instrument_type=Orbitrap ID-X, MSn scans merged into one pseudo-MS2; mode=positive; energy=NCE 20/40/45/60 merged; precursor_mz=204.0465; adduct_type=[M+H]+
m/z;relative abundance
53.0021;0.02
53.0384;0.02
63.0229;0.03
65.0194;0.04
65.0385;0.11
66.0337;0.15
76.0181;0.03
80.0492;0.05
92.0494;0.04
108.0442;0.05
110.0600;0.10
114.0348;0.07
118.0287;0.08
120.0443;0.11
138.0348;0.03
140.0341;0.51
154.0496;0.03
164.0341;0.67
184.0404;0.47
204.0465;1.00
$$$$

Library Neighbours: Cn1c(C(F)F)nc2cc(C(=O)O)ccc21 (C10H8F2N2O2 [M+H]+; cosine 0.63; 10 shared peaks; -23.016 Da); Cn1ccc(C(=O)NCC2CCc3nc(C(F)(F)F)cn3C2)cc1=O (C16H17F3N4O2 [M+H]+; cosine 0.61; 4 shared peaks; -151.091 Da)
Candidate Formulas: C6H9F4NS (+0.2 ppm), C8H7F2NO3 (-0.9 ppm), C11H6FNO2 (+4.8 ppm); 4 CHNOPSFCl formulas within 5 ppm
Formula: C8H7F2NO3
Smiles: O=C(O)c1ccn(CC(F)F)c(=O)c1
Name: 1-(2,2-difluoroethyl)-2-oxo-1,2-dihydropyridine-4-carboxylic acid
